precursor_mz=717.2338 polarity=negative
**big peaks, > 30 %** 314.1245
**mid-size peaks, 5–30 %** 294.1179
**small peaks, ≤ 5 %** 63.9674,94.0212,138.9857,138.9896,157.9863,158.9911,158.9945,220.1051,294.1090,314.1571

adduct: [2M-H]-
formula: C16H22FNO5S
groups: carboxylic acid, sulfonamide, benzene ring, piperidine, aryl fluoride
name: 2-fluoro-4-{[4-(2-methylpropoxy)piperidin-1-yl]sulfonyl}benzoic acid
smiles: CC(C)COC1CCN(S(=O)(=O)c2ccc(C(=O)O)c(F)c2)CC1
instrument: Bruker timsTOF Pro 2
collision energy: 60 eV
ccs: 258.2
